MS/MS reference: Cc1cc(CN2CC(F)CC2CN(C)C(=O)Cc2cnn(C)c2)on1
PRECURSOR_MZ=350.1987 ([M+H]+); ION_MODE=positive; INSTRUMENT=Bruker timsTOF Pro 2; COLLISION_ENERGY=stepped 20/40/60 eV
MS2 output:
350.199 100%; 197.109 62%; 96.045 34%; 95.061 23%; 228.151 12%; 114.072 12%; 177.103 8%; 96.081 8%
